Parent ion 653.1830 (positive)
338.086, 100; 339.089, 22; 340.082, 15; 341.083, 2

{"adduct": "[2M+Na]+", "neutral_mass": "315.0963", "formula": "C14H21NO3S2", "precursor_ion": "C28H42N2NaO6S4+", "fragments": "338.086 C14H21NNaO3S2+", "instrument": "Bruker timsTOF Pro 2", "collision_energy": "40 eV", "ccs": "240.1"}
